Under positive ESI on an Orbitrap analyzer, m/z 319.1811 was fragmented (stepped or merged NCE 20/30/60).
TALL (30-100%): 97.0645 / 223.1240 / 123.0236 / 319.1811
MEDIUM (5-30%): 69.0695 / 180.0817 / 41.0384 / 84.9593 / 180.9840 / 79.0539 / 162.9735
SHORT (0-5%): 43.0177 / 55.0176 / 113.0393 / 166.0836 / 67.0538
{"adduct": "[M+H]+", "formula": "C18H23FN2O2", "smiles": "CC1(C)CC1C(=O)N1CCCN(C(=O)c2ccc(F)cc2)CC1"}
